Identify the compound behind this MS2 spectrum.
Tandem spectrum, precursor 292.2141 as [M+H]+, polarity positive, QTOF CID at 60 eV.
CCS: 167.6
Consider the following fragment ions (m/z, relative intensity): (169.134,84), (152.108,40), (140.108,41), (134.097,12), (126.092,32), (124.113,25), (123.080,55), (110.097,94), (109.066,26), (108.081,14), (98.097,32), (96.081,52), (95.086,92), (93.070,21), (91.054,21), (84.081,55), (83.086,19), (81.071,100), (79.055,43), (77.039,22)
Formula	C15H25N5O
Smiles	NC(=O)CCC1CCCN(Cc2nnc3n2CCCC3)C1
Name	3-[1-({5H,6H,7H,8H-[1,2,4]triazolo[4,3-a]pyridin-3-yl}methyl)piperidin-3-yl]propanamide
